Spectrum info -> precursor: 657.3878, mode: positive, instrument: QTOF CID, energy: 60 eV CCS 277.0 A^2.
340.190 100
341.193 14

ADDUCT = [2M+Na]+
FORMULA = C19H27NO3
